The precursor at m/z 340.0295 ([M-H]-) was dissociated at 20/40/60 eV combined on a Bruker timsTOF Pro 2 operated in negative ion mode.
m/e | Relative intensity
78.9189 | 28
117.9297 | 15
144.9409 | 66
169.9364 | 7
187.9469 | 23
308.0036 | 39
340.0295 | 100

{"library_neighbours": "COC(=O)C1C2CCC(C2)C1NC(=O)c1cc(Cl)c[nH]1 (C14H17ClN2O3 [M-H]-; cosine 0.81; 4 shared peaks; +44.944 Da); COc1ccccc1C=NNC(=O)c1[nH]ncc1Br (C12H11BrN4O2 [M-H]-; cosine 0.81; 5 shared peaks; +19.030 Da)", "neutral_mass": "341.0375", "formula": "C13H16BrN3O3", "diagnostic_ions": "78.9189 = bromide", "smiles": "COC(=O)C1C2CCC(C2)C1NC(=O)c1[nH]ncc1Br", "name": "methyl 3-(4-bromo-1H-pyrazole-5-amido)bicyclo[2.2.1]heptane-2-carboxylate"}
